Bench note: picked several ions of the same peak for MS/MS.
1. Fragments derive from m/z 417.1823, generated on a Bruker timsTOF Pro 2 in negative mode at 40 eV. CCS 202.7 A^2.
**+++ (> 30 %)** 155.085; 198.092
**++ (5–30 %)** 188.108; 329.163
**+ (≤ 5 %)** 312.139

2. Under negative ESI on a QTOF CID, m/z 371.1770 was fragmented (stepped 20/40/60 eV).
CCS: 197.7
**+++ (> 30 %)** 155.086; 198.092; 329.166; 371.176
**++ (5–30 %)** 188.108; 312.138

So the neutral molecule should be 372.1841 from 417.1823 as [M+HCOO]-, 372.1843 from 371.1770 as [M-H]-.
{"formula": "C24H24N2O2", "fragments": "from the [M-H]- precursor, 329.166 C22H21N2O-; 312.138 C22H18NO-; 198.092 C13H12NO-; 188.108 C12H14NO-", "smiles": "N1(C(C)=O)CCc2ccccc2C1CC(=O)NCc1ccc2ccccc2c1", "name": "2-(2-acetyl-1,2,3,4-tetrahydroisoquinolin-1-yl)-N-[(naphthalen-2-yl)methyl]acetamide"}
